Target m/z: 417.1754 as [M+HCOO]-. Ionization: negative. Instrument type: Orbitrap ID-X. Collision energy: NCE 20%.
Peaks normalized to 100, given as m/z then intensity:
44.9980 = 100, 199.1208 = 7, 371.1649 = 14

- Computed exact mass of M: 372.1773
- Candidate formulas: C17H23F3N4O2 (-0.3 ppm), C22H26ClFN2 (+0.9 ppm), C14H25ClN8O2 (-4.6 ppm); 36 CHNOPSFCl formulas within 5 ppm
- Best-fit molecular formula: C17H23F3N4O2
- Top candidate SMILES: NC(=O)NCC1CCCN(C(=O)NCCc2ccccc2C(F)(F)F)C1
